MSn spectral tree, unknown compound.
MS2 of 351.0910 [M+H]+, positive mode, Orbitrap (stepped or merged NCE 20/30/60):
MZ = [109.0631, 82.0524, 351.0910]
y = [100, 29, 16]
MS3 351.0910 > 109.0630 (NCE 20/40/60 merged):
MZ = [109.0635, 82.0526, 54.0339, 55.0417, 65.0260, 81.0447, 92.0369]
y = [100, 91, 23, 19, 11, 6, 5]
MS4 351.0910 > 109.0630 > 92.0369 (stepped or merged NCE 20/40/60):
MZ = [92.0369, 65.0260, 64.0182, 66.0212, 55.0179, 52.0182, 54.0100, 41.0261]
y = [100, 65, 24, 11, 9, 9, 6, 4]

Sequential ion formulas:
C18H15N4O2S+ -(C13H8NO2S)-> C5H7N3+ -(H3N)-> C5H4N2+
Elemental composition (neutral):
C18H14N4O2S
Elucidated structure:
N#Cc1ccc(-c2ccc(S(=O)(=O)Nc3cccc(N)n3)cc2)cc1
